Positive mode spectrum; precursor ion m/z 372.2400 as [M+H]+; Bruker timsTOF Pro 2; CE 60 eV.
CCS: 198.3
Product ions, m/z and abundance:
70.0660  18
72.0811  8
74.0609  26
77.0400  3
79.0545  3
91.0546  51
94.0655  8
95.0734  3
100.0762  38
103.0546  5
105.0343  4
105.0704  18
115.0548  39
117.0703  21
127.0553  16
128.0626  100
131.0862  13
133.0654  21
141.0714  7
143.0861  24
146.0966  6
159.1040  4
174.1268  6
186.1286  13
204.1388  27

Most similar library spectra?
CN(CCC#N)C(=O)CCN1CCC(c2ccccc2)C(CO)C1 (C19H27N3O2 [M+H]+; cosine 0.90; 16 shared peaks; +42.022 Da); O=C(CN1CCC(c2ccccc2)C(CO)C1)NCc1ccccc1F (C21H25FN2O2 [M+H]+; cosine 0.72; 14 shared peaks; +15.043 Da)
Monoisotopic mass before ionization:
371.2321
What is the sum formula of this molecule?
C20H29N5O2
Proposed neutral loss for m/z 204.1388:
C7H12N4O
Compound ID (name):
[(3R,4R)-1-({1-[(oxan-4-yl)methyl]-1H-1,2,3,4-tetrazol-5-yl}methyl)-4-phenylpiperidin-3-yl]methanol
SMILES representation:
C(C1CCOCC1)n1nnnc1CN1CCC(c2ccccc2)C(CO)C1
